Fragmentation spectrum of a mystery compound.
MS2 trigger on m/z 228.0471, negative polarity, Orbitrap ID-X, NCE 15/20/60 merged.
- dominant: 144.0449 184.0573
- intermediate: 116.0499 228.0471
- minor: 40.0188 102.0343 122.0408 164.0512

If [M-H]- is correct, the neutral compound is 228.0471 + 1.0073 = 229.0544 Da.
Tolerance 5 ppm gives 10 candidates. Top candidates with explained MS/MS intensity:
C5H10ClF2N5O +0.8 ppm, 57%
C13H8FNO2 +2.1 ppm, 57%
C10H9F2NO3 -2.9 ppm, 100%
C5H15N3O3S2 -4.8 ppm, 88%
In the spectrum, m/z 116.0499 is attributed to C8H6N- from C10H9F2NO3, which C5H15N3O3S2 cannot reproduce.
We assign C10H9F2NO3, which fits the MS/MS peaks best (-2.9 ppm; RDBE = 6).
Assign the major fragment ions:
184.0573 C9H8F2NO-, loss of carbon dioxide (CO2)
144.0449 C9H6NO-, loss of CH2F2O2
116.0499 C8H6N-, loss of C2H2F2O3
40.0188 C2H2N-, loss of C8H6F2O3
Note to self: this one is CC(=O)Nc1ccccc1C(F)(F)C(=O)O, C10H9F2NO3.
